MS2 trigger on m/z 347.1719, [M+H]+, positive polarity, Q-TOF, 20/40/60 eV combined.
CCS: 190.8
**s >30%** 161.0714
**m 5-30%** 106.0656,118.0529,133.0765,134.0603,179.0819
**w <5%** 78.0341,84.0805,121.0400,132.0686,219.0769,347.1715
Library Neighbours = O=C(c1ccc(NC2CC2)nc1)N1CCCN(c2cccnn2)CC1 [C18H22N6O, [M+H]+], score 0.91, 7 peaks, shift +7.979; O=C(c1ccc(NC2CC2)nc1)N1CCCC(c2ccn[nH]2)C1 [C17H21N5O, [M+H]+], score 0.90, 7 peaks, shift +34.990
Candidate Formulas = C17H22N4O4 (+1.5 ppm), C15H30ClF2O2P (+1.8 ppm), C14H26ClF3N2O2 (+3.3 ppm), C12H28FN2O6P (-6.6 ppm); 54 CHNOPSFCl formulas within 10 ppm
Formula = C17H22N4O4
Fragments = 179.0819 C9H11N2O2+; 161.0714 C9H9N2O+; 133.0765 C8H9N2+
Smiles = N1CCCCC(NC(=O)COC(=O)c2ccc(NC3CC3)nc2)C1=O
